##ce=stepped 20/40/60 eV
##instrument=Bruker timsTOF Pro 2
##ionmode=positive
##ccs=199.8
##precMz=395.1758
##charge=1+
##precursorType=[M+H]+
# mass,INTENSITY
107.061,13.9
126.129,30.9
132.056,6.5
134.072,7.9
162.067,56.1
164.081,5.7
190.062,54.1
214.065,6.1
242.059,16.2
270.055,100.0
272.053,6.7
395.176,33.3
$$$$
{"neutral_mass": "394.1675", "fragments": "242.059 C9H12N3O3S+; 190.062 C9H8N3O2+; 162.067 C8H8N3O+; 126.129 C8H16N+; 107.061 C6H7N2+", "formula": "C18H26N4O4S", "rdbe": "8", "smiles": "CS(=O)(=O)N1CCc2c(ncn(CC(=O)N(C3CCCC3)C3CC3)c2=O)C1", "name": "N-cyclopentyl-N-cyclopropyl-2-{7-methanesulfonyl-4-oxo-3H,4H,5H,6H,7H,8H-pyrido[3,4-d]pyrimidin-3-yl}acetamide"}
